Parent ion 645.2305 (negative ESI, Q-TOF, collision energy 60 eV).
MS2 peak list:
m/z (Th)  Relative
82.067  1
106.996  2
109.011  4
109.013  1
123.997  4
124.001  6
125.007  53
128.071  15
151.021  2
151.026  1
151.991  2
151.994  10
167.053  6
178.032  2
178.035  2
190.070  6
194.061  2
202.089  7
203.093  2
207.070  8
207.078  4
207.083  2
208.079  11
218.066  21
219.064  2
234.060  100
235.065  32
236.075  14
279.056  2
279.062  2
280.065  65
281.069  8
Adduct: [2M-H]-. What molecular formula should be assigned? C16H21NO4S. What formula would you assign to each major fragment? 280.065 C13H14NO4S-; 236.075 C12H14NO2S-; 234.060 C12H12NO2S-; 218.066 C12H12NOS-; 208.079 C11H14NOS-; 151.994 C7H4O2S-; 128.071 C6H10NO2-; 125.007 C6H5OS-. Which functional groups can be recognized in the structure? carboxylic acid; amide; benzene ring; piperidine. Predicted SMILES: O=C(O)C1CCCCN1C(=O)c1ccc(S(=O)C(C)C)cc1. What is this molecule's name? (2R)-1-[4-(propane-2-sulfinyl)benzoyl]piperidine-2-carboxylic acid.
